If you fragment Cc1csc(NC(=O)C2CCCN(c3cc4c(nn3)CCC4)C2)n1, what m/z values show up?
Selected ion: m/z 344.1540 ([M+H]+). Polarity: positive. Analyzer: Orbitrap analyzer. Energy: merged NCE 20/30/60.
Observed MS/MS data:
{"mzs": [67.0538,94.0646,137.0705,202.1336,212.1179,230.1291,344.1541],
 "intensities": [69,76,308,94,32,999,256],
 "label": ["C5H7+","C6H8N+","","C12H16N3+","C13H14N3+","C13H16N3O+","C17H22N5OS+"]}
